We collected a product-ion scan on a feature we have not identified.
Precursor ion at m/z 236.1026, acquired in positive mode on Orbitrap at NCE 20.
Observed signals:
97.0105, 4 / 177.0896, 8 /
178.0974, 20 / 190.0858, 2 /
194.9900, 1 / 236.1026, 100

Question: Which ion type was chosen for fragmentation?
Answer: [M+H]+
Question: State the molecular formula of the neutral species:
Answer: C11H13N3O3
Question: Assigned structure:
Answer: Cc1cc(C)c2c(OCC(=O)O)nn(C)c2n1
